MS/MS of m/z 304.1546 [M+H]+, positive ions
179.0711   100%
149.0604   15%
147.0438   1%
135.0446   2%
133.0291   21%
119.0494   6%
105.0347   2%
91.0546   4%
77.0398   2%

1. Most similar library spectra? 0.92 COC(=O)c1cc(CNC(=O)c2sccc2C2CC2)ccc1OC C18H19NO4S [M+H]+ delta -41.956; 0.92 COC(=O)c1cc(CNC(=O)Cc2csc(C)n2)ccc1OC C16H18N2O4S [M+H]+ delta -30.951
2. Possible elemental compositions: C17H21NO4 (+0.9 ppm), C12H22ClN5O2 (+3.7 ppm), C13H17N7O2 (+9.7 ppm); 23 CHNOPSFCl formulas within 10 ppm
3. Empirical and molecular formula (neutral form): C17H21NO4
4. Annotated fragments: 179.0711 C10H11O3+, 149.0604 C9H9O2+, 133.0291 C8H5O2+
5. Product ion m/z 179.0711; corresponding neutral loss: C7H11NO
6. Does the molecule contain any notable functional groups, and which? ester, amide, methoxy, benzene ring
7. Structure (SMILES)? COC(=O)c1cc(CNC(=O)CC2C=CCC2)ccc1OC
8. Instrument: Bruker timsTOF Pro 2
9. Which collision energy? 40 eV
10. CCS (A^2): 175.3
